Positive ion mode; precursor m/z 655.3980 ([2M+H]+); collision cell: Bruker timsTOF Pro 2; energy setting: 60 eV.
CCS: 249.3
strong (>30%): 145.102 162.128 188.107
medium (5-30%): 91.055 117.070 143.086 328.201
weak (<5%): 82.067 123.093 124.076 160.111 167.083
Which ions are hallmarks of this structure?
91.055 = benzyl/tropylium
Best-fit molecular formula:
C19H25N3O2
Degree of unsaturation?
9
Proper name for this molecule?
3-benzyl-N-[2-(3,5-dimethyl-1,2-oxazol-4-yl)ethyl]pyrrolidine-1-carboxamide
Structure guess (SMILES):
Cc1noc(C)c1CCNC(=O)N1CCC(Cc2ccccc2)C1
